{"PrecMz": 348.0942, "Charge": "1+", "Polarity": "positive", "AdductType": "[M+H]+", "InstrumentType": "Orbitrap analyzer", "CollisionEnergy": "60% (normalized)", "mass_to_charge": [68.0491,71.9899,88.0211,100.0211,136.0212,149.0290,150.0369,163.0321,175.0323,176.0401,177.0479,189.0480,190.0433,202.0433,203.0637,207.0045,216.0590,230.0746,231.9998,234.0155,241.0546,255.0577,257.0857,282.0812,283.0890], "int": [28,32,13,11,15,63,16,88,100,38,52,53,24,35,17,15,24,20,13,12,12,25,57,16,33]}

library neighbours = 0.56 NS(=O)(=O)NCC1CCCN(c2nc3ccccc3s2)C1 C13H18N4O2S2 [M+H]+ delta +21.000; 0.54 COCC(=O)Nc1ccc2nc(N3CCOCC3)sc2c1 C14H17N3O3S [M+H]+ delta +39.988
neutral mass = 347.0875
formula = C15H17N5OS2
precursor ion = C15H18N5OS2+
groups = methoxy, benzene ring, piperazine, thiazole
smiles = COCc1nsc(N2CCN(c3nc4ccccc4s3)CC2)n1
